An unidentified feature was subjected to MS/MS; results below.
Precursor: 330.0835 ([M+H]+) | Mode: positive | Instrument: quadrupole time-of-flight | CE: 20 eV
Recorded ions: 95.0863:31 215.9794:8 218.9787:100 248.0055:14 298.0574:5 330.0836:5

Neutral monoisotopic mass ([M+H]+): 330.0835 - 1.0073 = 329.0762 Da
There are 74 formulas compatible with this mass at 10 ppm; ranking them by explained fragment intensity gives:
C10H16FNO10 +1.2 ppm, 100%
C14H19NO4S2 +2.0 ppm, 100%
C8H17Cl2N7O3 -2.3 ppm, 100%
C9H12ClN9O3 +3.2 ppm, 100%
C13H15NO9 +4.7 ppm, 100%
C14H19NO4S2 and C13H15NO9 tie on the fragments. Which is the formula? C14H19NO4S2 (+2.0 ppm, RDBE 6).
The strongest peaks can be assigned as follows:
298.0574 C13H16NO3S2+, loss of methanol (CH4O)
248.0055 C8H10NO4S2+, loss of C6H10
218.9787 C7H7O4S2+, loss of C7H13N
215.9794 C7H6NO3S2+, loss of C7H14O
95.0863 C7H11+, loss of C7H9NO4S2
The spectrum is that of methyl 3-({6,6-dimethyl-3-azabicyclo[3.1.0]hexan-3-yl}sulfonyl)-4-methylthiophene-2-carboxylate, C14H19NO4S2, SMILES CC1(C)C2CN(S(=O)(=O)c3c(C)csc3C(=O)OC)CC21.
